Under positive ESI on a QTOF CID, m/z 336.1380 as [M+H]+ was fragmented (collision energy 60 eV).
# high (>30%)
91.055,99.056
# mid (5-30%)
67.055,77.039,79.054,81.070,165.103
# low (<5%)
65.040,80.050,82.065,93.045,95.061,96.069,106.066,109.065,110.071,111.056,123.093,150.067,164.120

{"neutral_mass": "335.1304", "precursor_ion": "C16H22N3O3S+", "fragments": "165.103 C9H13N2O+; 111.056 C5H7N2O+; 99.056 C4H7N2O+; 91.055 C7H7+; 81.070 C6H9+; 79.054 C6H7+; 77.039 C6H5+; 67.055 C5H7+", "formula": "C16H21N3O3S", "rdbe": "8", "groups": "sulfonamide; benzene ring", "smiles": "C1C(Cc2nnc(C)o2)CCC1NS(=O)(=O)c1ccccc1C"}
